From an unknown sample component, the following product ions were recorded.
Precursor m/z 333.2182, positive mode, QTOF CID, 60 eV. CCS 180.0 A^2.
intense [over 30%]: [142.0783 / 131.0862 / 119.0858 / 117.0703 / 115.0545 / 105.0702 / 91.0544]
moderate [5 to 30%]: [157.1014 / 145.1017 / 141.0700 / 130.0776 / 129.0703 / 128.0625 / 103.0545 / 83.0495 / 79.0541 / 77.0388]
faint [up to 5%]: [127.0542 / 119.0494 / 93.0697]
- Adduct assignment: [M+H]+
- Exact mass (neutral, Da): 332.2100
- Precursor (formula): C19H29N2O3+
- Note: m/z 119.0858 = C9H11+
- Give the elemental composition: C19H28N2O3
- Number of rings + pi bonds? 7
- Top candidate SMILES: Cc1ccccc1C1(C(=O)N2CCNC(CCO)C2)CCOCC1
